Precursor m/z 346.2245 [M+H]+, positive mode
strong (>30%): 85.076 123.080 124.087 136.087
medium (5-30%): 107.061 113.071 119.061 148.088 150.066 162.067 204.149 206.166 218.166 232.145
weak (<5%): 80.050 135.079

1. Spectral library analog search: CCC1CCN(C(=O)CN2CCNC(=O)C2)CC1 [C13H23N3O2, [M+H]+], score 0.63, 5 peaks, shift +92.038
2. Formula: C18H27N5O2
3. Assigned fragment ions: 218.166 C13H20N3+, 206.166 C12H20N3+, 162.067 C8H8N3O+, 148.088 C8H10N3+, 136.087 C7H10N3+, 113.071 C5H9N2O+, 107.061 C6H7N2+, 85.076 C4H9N2+
4. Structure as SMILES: Cc1cc(NC(=O)CN2CCNC(=O)C2)cnc1N1CCCCC1C
5. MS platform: Bruker timsTOF Pro 2
6. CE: 60 eV
7. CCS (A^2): 193.8
